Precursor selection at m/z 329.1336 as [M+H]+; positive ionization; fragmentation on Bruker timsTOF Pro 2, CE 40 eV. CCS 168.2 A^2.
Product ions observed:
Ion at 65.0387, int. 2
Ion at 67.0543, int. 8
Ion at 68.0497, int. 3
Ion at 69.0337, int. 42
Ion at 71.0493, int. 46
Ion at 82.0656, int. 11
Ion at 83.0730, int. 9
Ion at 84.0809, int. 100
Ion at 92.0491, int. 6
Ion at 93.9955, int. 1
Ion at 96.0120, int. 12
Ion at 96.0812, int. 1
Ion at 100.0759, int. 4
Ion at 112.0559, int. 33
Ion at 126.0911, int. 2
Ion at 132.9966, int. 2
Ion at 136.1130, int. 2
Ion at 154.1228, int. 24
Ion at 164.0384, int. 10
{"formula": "C15H21FN2O3S", "smiles": "O=S(=O)(C1CCOC1)N1CCC(Nc2ccccc2F)CC1"}
